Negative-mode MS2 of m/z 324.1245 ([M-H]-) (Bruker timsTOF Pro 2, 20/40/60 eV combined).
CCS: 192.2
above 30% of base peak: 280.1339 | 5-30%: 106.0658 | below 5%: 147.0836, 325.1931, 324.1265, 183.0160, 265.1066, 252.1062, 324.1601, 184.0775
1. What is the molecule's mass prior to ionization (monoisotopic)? 325.1314
2. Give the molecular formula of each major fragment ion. 280.1339 C18H18NO2-, 147.0836 C10H11O-, 106.0658 C7H8N-
3. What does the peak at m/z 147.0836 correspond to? C10H11O-
4. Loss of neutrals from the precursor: CO2 (carbon dioxide) to 280.1339
5. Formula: C19H19NO4
6. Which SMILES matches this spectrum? CC1(C)COc2c(C(=O)Nc3cccc(CC(=O)O)c3)cccc21
